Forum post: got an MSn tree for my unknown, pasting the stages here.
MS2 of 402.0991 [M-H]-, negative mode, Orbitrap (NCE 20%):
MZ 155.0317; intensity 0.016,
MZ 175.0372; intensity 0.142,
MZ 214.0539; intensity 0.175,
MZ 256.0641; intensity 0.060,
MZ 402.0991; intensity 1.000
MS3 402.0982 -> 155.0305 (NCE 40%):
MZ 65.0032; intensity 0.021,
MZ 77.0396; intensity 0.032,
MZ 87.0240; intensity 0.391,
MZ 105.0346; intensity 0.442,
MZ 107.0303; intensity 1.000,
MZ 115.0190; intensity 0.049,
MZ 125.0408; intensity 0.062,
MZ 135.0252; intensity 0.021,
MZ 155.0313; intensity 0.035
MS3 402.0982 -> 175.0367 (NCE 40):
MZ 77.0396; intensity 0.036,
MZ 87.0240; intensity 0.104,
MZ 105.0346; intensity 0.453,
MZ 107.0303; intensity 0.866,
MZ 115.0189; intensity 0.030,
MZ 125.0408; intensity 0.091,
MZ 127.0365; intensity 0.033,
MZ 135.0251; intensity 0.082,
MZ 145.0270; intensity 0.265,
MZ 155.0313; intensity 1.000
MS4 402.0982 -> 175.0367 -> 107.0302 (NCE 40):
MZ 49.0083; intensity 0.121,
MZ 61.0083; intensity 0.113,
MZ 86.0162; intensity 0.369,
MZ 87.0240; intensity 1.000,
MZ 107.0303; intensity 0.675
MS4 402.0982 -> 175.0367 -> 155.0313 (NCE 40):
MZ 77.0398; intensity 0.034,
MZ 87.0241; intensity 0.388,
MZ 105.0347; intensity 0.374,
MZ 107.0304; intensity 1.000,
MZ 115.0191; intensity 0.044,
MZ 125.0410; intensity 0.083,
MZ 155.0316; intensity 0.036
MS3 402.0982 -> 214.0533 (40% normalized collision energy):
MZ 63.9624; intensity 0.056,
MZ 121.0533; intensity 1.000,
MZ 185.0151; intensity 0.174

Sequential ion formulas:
C18H19F3NO4S- -(C9H7F3O)-> C9H12NO3S-
- Composition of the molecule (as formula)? C18H20F3NO4S
- Annotation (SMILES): C(NS(=O)(=O)c1ccc(OCC)c(C)c1)C(O)c1ccc(C(F)(F)F)cc1
